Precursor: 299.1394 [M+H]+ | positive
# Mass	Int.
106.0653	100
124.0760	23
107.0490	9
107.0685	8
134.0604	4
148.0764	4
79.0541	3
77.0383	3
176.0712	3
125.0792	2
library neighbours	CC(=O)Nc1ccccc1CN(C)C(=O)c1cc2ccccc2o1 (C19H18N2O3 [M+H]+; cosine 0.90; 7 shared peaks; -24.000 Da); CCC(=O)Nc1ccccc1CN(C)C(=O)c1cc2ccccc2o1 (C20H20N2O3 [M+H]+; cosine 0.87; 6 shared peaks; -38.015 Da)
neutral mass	298.1317
candidate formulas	C17H18N2O3 (+1.3 ppm), C12H19ClN6O (+4.1 ppm), C15H15FN6 (-7.0 ppm); 33 CHNOPSFCl formulas within 10 ppm
formula	C17H18N2O3
precursor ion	C17H19N2O3+
diagnostic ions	77.0383 = phenyl
name	2-(4-acetamidophenyl)-N-(2-hydroxy-4-methylphenyl)acetamide
smiles	CC(=O)Nc1ccc(CC(=O)Nc2ccc(C)cc2O)cc1
instrument	Bruker timsTOF Pro 2
collision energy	40 eV
ccs	174.8
